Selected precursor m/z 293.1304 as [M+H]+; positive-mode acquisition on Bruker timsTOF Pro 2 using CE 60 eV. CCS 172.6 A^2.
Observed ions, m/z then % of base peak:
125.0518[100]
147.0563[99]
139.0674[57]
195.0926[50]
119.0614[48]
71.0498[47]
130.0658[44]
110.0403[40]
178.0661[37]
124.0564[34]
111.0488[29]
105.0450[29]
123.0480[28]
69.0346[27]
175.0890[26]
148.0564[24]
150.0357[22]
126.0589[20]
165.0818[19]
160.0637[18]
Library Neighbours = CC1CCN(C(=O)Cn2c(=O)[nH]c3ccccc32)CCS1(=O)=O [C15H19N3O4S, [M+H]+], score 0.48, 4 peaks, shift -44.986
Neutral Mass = 292.1223
Candidate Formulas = C17H21ClO2 (+0.4 ppm), C15H17FN2O3 (+2.7 ppm), C13H22FO4P (-2.9 ppm), C12H21FN2O3S (-8.8 ppm), C13H17ClN6 (+9.6 ppm); 31 CHNOPSFCl formulas within 10 ppm
Formula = C15H17FN2O3
Precursor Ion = C15H18FN2O3+
Fragments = 195.0926 C10H12FN2O+; 139.0674 C7H8FN2+; 125.0518 C6H6FN2+
Smiles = c1(NC(=O)C2CCCO2)ccc(N2CCCC2=O)c(F)c1
Name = N-[3-fluoro-4-(2-oxopyrrolidin-1-yl)phenyl]oxolane-2-carboxamide
